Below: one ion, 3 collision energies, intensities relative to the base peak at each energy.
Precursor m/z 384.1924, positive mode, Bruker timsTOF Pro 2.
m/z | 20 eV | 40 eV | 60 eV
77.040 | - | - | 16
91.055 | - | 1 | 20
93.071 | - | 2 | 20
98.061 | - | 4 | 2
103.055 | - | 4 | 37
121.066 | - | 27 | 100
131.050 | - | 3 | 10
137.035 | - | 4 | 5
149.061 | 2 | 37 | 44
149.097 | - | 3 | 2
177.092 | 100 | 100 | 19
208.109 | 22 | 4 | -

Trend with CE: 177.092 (C11H13O2+) dominant early, 121.066 (C8H9O+) dominant late.
{"adduct": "[M+H]+", "fragments": "208.109 C10H14N3O2+, 177.092 C11H13O2+, 149.061 C9H9O2+, 131.050 C9H7O+, 121.066 C8H9O+, 103.055 C8H7+, 93.071 C7H9+, 91.055 C7H7+", "formula": "C21H25N3O4", "smiles": "CCOc1ccc2c(c1)C(NC(=O)c1c[nH]c(C(=O)N3CCCC3)c1)CCO2", "name": "N-(6-ethoxy-3,4-dihydro-2H-1-benzopyran-4-yl)-5-(pyrrolidine-1-carbonyl)-1H-pyrrole-3-carboxamide"}
